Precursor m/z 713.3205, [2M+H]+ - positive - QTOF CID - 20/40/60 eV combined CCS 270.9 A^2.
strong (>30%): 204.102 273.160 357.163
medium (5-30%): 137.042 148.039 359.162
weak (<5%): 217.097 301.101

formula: C20H24N2O2S
fragments: 357.163 C20H25N2O2S+, 273.160 C16H21N2O2+, 204.102 C12H14NO2+, 148.039 C8H6NO2+, 137.042 C8H9S+
smiles: CC(C)(C)NC(=O)c1ccc(C(=O)N2CCCC2c2cccs2)cc1
name: N-tert-butyl-4-[2-(thiophen-2-yl)pyrrolidine-1-carbonyl]benzamide
